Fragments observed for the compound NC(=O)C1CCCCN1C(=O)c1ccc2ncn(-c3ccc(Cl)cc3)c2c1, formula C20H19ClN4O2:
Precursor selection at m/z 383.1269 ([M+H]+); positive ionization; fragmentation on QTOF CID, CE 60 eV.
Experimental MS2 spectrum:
# > 30 %
228.045
# 5–30 %
192.069 200.027 227.038 [C13H8ClN2+] 255.038 257.049 [C14H10ClN2O+]
# ≤ 5 %
193.076 [C13H9N2+]
CCS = 196.7
